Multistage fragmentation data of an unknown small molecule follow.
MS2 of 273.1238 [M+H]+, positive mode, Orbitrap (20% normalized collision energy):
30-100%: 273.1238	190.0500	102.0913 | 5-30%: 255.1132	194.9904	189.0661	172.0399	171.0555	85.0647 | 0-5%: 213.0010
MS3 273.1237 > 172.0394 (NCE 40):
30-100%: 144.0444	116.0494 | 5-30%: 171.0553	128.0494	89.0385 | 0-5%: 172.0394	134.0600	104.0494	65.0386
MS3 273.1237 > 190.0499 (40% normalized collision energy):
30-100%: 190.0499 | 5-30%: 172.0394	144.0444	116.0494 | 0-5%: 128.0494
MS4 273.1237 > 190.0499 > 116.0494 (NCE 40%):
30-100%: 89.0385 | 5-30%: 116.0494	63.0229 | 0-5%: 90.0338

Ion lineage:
C15H17N2O3+ -(C5H11NO)-> C10H6NO2+
formula: C15H16N2O3
smiles: O=C(NCC1CCCO1)c1c[nH]c2ccccc2c1=O
